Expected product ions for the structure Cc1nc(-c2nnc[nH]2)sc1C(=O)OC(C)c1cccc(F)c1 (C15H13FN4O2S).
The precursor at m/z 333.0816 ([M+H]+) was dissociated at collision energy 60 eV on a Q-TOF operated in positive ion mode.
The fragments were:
211.029 33
167.039 34
165.023 5
156.012 51
139.033 9
137.017 9
128.017 10
125.017 11
112.022 100
111.001 7
110.006 10
100.022 10
100.009 9
95.036 12
93.045 11
87.998 7
85.011 16
83.013 7
72.004 22
70.996 15
Ion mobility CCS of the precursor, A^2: 180.1
